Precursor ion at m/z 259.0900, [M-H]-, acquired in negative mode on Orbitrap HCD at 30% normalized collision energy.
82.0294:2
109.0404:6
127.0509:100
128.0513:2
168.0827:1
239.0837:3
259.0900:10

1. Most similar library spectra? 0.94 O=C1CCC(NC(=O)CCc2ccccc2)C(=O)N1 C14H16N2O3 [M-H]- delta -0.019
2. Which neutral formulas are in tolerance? C11H14F2N2O3 (+0.1 ppm), C9H16F4N2S (+0.9 ppm), C15H17O2P (+2.5 ppm); 12 CHNOPSFCl formulas within 5 ppm
3. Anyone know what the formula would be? C11H14F2N2O3
4. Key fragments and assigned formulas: 239.0837 C11H12FN2O3-, 127.0509 C5H7N2O2-, 109.0404 C5H5N2O-
5. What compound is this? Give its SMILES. O=C1CCC(NC(=O)C2CCC(F)(F)C2)C(=O)N1
